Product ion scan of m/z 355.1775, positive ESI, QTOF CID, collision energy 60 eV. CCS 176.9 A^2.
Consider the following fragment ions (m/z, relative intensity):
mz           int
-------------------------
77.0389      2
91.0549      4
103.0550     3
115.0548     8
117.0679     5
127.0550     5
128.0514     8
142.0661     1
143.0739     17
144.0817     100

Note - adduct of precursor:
[M+H]+
Which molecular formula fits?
C19H22N4O3
Structural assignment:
CCc1nnc(C2CC(O)CN2C(=O)Cn2cc(C)c3ccccc32)o1
